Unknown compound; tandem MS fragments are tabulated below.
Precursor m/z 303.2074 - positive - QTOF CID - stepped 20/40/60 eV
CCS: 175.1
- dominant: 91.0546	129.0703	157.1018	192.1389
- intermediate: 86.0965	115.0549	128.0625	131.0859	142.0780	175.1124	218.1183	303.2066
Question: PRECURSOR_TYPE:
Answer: [M+H]+
Question: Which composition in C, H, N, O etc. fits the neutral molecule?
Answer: C18H26N2O2
Question: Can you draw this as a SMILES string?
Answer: O=C(NCC1CCC1)NCC1(c2ccccc2)CCOCC1
